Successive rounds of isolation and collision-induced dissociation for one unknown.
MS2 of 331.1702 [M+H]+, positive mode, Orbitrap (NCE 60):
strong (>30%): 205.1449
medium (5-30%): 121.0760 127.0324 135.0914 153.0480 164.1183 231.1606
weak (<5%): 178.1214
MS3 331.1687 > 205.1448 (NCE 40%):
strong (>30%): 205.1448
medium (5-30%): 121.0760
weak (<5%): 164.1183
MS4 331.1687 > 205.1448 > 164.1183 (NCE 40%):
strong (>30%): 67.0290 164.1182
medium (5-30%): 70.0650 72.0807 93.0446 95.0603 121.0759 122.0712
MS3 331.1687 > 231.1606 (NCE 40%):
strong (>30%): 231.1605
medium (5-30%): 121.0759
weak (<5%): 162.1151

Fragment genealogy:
C16H23N6S+ -(C5H6N2S)-> C11H17N4+ -(C2H3N)-> C9H14N3+
C16H23N6S+ -(C3H4N2S)-> C13H19N4+
Question: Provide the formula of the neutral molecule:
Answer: C16H22N6S
Question: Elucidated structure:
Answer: Cc1nc(N2CCCC2)cc(N2CCN(c3nccs3)CC2)n1
Question: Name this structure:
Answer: 2-methyl-4-(pyrrolidin-1-yl)-6-[4-(1,3-thiazol-2-yl)piperazin-1-yl]pyrimidine
